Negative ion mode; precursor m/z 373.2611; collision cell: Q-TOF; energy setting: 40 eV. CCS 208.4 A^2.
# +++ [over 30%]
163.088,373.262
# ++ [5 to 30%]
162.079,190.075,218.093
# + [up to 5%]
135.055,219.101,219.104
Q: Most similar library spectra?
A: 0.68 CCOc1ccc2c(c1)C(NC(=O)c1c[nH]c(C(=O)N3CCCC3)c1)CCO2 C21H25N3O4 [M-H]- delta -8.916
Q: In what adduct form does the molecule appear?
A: [M-H]-
Q: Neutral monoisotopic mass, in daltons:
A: 374.2682
Q: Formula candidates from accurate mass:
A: C21H34N4O2 (+0.5 ppm), C21H42OS2 (+1.8 ppm), C20H38O6 (+4.1 ppm), C18H35F5N2 (-9.8 ppm); 17 CHNOPSFCl formulas within 10 ppm
Q: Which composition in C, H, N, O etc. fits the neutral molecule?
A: C21H34N4O2
Q: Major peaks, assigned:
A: 218.093 C11H12N3O2-, 190.075 C10H10N2O2-, 163.088 C9H11N2O-, 162.079 C9H10N2O-
Q: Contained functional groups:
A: amide; tertiary amine; piperidine; pyrrolidine
Q: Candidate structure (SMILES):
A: CC1CCN(C(CNC(=O)c2c[nH]c(C(=O)N3CCCC3)c2)C(C)C)CC1
Q: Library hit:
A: N-[3-methyl-2-(4-methylpiperidin-1-yl)butyl]-5-(pyrrolidine-1-carbonyl)-1H-pyrrole-3-carboxamide
